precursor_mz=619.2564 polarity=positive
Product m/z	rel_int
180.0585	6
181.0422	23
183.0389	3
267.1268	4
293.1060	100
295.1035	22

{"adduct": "[2M+H]+", "formula": "C15H20ClN3O2", "smiles": "CC(C)c1ccc(C(=O)NC2CCN(C(N)=O)C2)cc1Cl", "name": "3-[3-chloro-4-(propan-2-yl)benzamido]pyrrolidine-1-carboxamide", "instrument": "Bruker timsTOF Pro 2", "collision_energy": "60 eV", "ccs": "240.8"}
